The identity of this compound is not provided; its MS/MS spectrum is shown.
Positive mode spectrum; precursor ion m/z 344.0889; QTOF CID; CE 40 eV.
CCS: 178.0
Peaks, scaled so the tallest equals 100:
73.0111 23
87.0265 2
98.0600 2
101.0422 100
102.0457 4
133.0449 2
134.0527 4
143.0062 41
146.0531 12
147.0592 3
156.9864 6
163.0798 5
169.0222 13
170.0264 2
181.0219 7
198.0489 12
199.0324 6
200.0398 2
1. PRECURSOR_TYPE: [M+H]+
2. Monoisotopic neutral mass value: 343.0809
3. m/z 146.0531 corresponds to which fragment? C10H7F+
4. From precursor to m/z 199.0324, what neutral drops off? C6H11NOS
5. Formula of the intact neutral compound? C16H19ClFNO2S
6. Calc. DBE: 7
7. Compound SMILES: CSC1(C(=O)NC2CCOC2c2ccc(Cl)c(F)c2)CCC1
